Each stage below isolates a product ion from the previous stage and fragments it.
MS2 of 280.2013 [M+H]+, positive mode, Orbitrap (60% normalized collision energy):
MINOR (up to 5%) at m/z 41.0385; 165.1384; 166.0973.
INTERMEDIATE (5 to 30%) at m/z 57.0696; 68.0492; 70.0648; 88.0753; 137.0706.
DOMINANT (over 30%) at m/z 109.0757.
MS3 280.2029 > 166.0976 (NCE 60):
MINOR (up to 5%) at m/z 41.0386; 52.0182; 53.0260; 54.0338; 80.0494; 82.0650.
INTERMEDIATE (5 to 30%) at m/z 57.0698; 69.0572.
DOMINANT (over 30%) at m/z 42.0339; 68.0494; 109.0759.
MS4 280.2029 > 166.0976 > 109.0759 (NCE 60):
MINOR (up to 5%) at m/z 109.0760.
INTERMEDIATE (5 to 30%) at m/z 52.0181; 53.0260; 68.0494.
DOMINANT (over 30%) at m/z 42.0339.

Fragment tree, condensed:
C15H26N3O2+ -(C7H14O)-> C8H12N3O+ -(C2H3NO)-> C6H9N2+
Q: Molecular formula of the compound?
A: C15H25N3O2
Q: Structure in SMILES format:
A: c1(CC(=O)N2CC(C)(O)C2)c(C)nn(CC(C)C)c1C
